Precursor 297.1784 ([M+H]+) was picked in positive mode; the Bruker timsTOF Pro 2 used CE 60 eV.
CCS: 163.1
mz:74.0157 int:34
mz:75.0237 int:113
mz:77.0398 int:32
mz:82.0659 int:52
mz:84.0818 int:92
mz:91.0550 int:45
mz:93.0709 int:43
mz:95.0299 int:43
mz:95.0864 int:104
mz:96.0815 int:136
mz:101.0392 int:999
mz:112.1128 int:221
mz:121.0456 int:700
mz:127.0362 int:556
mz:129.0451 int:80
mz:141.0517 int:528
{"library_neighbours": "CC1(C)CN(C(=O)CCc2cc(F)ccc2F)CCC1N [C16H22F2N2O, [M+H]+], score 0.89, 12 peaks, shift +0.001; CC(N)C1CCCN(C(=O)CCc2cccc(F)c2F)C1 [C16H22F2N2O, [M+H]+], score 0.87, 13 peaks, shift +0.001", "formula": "C16H22F2N2O", "smiles": "CC1CCCN(C(=O)CCc2cc(F)ccc2F)C1CN"}
